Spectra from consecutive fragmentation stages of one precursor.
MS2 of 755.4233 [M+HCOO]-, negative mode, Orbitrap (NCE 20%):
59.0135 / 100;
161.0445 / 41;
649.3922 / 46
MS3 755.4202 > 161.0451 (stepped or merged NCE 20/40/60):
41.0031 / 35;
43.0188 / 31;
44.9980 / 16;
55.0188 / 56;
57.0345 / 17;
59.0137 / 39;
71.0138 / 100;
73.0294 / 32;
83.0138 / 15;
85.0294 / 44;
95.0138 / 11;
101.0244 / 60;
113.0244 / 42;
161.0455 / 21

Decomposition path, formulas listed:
C39H63O14- -(C33H54O9)-> C6H9O5-
Assigned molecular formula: C38H62O12
What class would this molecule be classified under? Lipids and lipid-like molecules > Steroids and steroid derivatives > Steroidal glycosides
Identify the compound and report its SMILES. CC(=O)OC1CC2(C)C3CC=C4C(CC(OC5OC(CO)C(O)C(O)C5O)C(O)C4(C)C)C3(C)CCC2(C)C1C(C)(O)C(=O)CCC(C)(C)O
